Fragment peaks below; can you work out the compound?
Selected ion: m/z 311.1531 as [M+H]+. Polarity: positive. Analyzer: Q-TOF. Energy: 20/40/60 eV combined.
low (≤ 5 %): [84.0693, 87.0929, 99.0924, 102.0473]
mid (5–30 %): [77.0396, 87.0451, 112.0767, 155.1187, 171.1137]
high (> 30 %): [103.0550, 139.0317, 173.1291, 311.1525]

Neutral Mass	310.1448
Precursor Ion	C16H24ClN2O2+
Fragments	173.1291 C8H17N2O2+; 155.1187 C8H15N2O+; 139.0317 C8H8Cl+; 103.0550 C8H7+; 77.0396 C6H5+
Diagnostic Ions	77.0396 = phenyl
Formula	C16H23ClN2O2
Rdbe	6
Groups	carboxylic acid, tertiary amine, benzene ring, piperazine, aryl chloride
Smiles	c1cccc(Cl)c1C(C)N1CCN(CCCC(=O)O)CC1
